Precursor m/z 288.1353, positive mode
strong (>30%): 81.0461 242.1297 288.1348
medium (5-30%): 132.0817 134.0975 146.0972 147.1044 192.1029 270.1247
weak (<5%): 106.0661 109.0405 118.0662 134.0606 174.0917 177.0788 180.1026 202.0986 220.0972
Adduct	[M+H]+
Formula	C15H17N3O3
Fragments	242.1297 C14H16N3O+; 192.1029 C11H14NO2+; 81.0461 C4H5N2+
Neutral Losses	CH2O2 (formic acid (or H2O + CO)) to 242.1297
Smiles	CC(C)(C(=O)O)c1ccc(NC(=O)Cn2cccn2)cc1
Instrument	Bruker timsTOF Pro 2
Collision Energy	20/40/60 eV combined
Ccs	171.7
